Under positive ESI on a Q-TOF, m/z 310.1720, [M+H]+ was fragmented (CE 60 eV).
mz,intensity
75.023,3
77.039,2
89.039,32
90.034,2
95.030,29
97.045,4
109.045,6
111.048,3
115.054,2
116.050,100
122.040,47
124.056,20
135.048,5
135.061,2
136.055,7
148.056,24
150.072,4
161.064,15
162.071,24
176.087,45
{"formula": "C19H20FN3", "smiles": "N#Cc1ccc(CNCC2CCN(c3ccc(F)cc3)C2)cc1"}
